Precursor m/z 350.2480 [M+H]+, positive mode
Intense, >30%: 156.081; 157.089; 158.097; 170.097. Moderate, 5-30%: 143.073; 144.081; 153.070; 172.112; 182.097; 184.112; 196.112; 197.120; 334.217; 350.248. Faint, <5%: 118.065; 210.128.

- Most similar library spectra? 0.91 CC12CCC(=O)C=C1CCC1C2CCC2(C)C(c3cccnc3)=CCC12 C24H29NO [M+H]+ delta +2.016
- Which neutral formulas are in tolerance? C24H31NO (+0.5 ppm), C14H29F2N7O (+1.6 ppm), C21H32FNO2 (-2.8 ppm), C19H31F4N (+4.2 ppm), C14H32FN7S (-4.8 ppm); 8 CHNOPSFCl formulas within 5 ppm
- What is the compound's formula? C24H31NO
- Which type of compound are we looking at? Steroids and steroid derivatives / Androstane steroids
- Predicted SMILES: CC12CCC(O)CC1=CCC1C2CCC2(C)C(c3cccnc3)=CCC12
- Name: Abiraterone
- Instrument: Orbitrap ID-X
- Which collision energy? NCE 75%
